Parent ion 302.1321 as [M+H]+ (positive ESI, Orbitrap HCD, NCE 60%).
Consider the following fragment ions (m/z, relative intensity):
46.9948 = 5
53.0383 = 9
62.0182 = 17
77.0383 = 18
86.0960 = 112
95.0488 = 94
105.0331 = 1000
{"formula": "C16H19N3OS", "smiles": "c1(NC(=O)c2ccccc2)ncc(CN2CCCCC2)s1"}
